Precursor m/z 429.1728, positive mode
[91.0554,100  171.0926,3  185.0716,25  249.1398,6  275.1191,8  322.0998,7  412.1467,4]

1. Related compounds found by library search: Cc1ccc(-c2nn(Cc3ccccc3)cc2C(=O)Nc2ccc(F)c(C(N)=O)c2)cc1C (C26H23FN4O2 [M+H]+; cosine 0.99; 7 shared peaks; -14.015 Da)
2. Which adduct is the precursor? [M+H]+
3. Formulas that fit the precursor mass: C20H24F4N4S (-0.6 ppm), C25H21FN4O2 (+1.6 ppm), C18H26F2N6S2 (+6.3 ppm); 180 CHNOPSFCl formulas within 10 ppm
4. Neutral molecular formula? C25H21FN4O2
5. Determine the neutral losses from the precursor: H3N (ammonia) to 412.1467
6. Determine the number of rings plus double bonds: 17
7. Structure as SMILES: Cc1ccc(-c2nn(Cc3ccccc3)cc2C(=O)Nc2ccc(F)c(C(N)=O)c2)cc1
8. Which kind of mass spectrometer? Bruker timsTOF Pro 2
9. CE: 40 eV
10. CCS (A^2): 198.1
